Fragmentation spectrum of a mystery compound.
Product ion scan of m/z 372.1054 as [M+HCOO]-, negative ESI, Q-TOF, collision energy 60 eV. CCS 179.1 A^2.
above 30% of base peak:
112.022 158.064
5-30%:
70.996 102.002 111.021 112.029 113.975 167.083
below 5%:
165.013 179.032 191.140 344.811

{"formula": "C14H21N3O2S2", "smiles": "Cc1nc(C)c(C(=O)N2CSCC2C(=O)NC(C)(C)C)s1"}
